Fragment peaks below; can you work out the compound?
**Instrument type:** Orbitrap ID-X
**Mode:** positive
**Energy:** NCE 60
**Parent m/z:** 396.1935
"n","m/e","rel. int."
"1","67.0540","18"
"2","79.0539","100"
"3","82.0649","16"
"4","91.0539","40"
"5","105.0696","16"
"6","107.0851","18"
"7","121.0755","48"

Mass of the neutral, [M+H]+ basis: 396.1935 - 1.0073 = 395.1862 Da
Of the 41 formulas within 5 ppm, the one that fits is C19H29N3O4S (-4.2 ppm, RDBE 7).
MS2 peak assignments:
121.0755 C7H9N2+, loss of C12H21NO4S
107.0851 C8H11+, loss of C11H19N3O4S
105.0696 C8H9+, loss of C11H21N3O4S
91.0539 C7H7+, loss of C12H23N3O4S
82.0649 C5H8N+, loss of C14H22N2O4S
79.0539 C6H7+, loss of C13H23N3O4S
67.0540 C5H7+, loss of C14H23N3O4S
Structural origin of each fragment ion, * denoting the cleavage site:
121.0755 *Nc1ccc(N*)c(C)c1
107.0851 *C1C(C)C(*)C12CCC2
105.0696 *C1C(C)C(*)C12CCC2
91.0539 *c1ccc(*)c(C)c1
Annotation: c1cc(NC(=O)NC2C(C)C(OC)C23CCC3)cc(C)c1NS(=O)(=O)CC, C19H29N3O4S
